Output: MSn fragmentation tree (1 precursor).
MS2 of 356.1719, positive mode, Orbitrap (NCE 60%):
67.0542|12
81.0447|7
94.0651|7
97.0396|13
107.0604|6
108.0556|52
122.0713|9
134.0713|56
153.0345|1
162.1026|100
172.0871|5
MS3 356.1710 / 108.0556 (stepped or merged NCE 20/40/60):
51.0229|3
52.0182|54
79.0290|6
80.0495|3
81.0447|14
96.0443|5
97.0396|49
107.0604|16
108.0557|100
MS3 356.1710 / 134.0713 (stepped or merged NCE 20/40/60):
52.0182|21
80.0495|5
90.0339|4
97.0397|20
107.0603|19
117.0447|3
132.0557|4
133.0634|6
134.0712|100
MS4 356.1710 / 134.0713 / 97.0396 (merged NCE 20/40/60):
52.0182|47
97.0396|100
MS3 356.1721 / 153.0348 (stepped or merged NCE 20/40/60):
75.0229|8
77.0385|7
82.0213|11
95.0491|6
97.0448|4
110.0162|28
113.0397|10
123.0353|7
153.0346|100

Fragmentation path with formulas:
C18H22N5O3+, minus C13H16N2O3 gives C5H6N3+
C18H22N5O3+, minus C11H14N2O3 gives C7H8N3+
1. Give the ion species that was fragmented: [M+H]+
2. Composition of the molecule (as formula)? C18H21N5O3
3. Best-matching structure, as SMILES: COC(=O)Nc1ccc(NC(=O)C2CCCN(c3cnccn3)C2)cc1
